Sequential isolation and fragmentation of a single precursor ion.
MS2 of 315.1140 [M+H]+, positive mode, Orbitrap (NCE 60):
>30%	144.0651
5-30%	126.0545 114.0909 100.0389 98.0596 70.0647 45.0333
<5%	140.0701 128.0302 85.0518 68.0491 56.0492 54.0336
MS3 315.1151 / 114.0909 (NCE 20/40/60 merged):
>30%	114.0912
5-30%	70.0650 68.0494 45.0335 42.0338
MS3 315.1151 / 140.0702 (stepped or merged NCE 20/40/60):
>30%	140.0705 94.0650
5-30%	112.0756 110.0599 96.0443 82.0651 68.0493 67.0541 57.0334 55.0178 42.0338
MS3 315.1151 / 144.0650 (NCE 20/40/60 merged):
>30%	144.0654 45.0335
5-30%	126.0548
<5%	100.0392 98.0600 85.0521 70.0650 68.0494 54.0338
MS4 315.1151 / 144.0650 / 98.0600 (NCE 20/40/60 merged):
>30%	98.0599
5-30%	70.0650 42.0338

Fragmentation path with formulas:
C14H17F2N2O4+, minus C8H5F2NO3 gives C6H12NO+
C14H17F2N2O4+, minus C7H7F2NO2 gives C7H10NO2+
C14H17F2N2O4+, minus C8H7F2NO gives C6H10NO3+, minus CH2O2 gives C5H8NO+
FORMULA	C14H16F2N2O4
SMILES	O=C(CC(C(=O)O)N1CCOCC1)Nc1ccc(F)cc1F
